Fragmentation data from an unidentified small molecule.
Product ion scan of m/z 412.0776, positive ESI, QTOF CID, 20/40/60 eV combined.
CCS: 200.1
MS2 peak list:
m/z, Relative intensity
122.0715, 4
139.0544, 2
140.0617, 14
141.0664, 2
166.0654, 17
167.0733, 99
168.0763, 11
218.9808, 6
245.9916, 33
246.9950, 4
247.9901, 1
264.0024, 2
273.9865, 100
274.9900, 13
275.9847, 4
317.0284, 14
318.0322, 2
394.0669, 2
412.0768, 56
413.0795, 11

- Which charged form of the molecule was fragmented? [M+H]+
- Fragment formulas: 317.0284 C15H14BrN2O+; 273.9865 C13H9BrNO+; 245.9916 C12H9BrN+; 167.0733 C12H9N+; 166.0654 C12H8N+
- For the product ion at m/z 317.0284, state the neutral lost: C4H5N3
- Empirical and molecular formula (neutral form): C19H18BrN5O
- Rings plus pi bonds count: 13
- Structure, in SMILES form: Cc1nc(-c2cccc(Br)c2)ccc1C(=O)NCCNc1ncccn1
- Substance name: 6-(3-bromophenyl)-2-methyl-N-{2-[(pyrimidin-2-yl)amino]ethyl}pyridine-3-carboxamide
